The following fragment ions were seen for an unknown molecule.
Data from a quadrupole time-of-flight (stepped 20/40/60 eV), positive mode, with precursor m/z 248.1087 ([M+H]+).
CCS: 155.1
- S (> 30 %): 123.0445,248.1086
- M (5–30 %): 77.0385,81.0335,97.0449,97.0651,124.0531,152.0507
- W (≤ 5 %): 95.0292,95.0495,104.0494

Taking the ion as [M+H]+, the neutral mass is 248.1087 - 1.0073 = 247.1014 Da.
Mass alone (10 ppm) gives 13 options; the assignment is C14H14FNO2, error +2.3 ppm, RDBE 8.
Major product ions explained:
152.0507 C8H7FNO+, loss of C6H8O
123.0445 C7H7O2+, loss of C7H8FN
97.0651 C6H9O+, loss of C8H6FNO
97.0449 C6H6F+, loss of C8H9NO2
81.0335 C5H5O+, loss of C9H10FNO
77.0385 C6H5+, loss of C8H10FNO2; phenyl
Here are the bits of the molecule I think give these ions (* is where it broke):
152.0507 *C(=O)Nc1ccc(C)cc1F
123.0445 *C(=O)c1cc(C)oc1C
97.0651 *c1cc(C)oc1C
97.0449 *c1ccc(*)c(F)c1
Compound: N-(2-fluoro-4-methylphenyl)-2,5-dimethylfuran-3-carboxamide. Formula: C14H14FNO2. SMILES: Cc1ccc(NC(=O)c2cc(C)oc2C)c(F)c1.
